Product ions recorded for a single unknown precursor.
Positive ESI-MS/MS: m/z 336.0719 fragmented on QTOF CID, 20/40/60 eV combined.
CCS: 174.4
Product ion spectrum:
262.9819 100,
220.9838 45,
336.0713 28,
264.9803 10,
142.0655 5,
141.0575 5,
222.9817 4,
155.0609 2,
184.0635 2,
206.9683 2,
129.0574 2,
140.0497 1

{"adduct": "[M+H]+", "formula": "C15H18BrN3O", "smiles": "CC(C)N(C)C(=O)NCc1cc2cccnc2cc1Br", "name": "1-[(7-bromoquinolin-6-yl)methyl]-3-methyl-3-(propan-2-yl)urea"}
